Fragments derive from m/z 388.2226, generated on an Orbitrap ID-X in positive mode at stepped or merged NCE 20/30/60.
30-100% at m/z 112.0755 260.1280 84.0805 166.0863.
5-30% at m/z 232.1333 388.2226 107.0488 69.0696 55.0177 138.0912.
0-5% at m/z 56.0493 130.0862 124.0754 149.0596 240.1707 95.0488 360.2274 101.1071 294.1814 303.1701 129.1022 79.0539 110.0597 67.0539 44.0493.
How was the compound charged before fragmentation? [M+H]+
Possible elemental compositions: C17H33F3NO3P (+0.8 ppm), C21H29N3O4 (-1.2 ppm), C22H30FN3S (+2.3 ppm), C20H32F2NO2P (+3.7 ppm); 28 CHNOPSFCl formulas within 5 ppm
Anyone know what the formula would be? C21H29N3O4
Write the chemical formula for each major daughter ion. 260.1280 C15H18NO3+, 232.1333 C14H18NO2+, 166.0863 C9H12NO2+, 112.0755 C6H10NO+, 107.0488 C7H7O+, 84.0805 C5H10N+, 69.0696 C5H9+, 55.0177 C3H3O+
SMILES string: CC1(C)C(=O)NCCN1C(=O)C1CCCN(C(=O)CCOc2ccccc2)C1
